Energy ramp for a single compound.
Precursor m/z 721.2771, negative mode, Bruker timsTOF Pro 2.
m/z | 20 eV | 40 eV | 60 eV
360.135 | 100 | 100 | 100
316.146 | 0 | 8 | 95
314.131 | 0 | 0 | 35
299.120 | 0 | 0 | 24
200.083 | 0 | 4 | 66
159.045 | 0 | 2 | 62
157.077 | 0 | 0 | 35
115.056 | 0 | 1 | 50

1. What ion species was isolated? [2M-H]-
2. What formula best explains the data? C21H19N3O3
3. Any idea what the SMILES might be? O=C(NC1(C(=O)O)Cc2ccccc2C1)c1cnn(Cc2ccccc2)c1
